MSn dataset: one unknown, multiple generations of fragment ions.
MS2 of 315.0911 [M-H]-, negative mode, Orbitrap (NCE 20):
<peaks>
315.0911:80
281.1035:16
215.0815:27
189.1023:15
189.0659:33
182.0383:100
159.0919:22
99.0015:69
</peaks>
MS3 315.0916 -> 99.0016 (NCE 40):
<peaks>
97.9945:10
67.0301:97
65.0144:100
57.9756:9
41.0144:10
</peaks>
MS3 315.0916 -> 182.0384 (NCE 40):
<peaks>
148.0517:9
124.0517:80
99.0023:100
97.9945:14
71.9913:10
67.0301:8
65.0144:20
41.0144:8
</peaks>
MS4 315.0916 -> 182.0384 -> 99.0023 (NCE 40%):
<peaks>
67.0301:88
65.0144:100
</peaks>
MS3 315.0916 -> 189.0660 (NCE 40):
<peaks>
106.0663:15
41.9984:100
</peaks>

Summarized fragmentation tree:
C15H15N4O2S- -(C12H12N2O2)-> C3H3N2S-
C15H15N4O2S- -(C8H7NO)-> C7H8N3OS- -(C4H5NO)-> C3H3N2S-
C15H15N4O2S- -(C5H6N2S)-> C10H9N2O2-
Question: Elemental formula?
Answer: C15H16N4O2S
Question: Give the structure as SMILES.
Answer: Cc1ccccc1NC(=O)N1CCN(c2nccs2)C(=O)C1
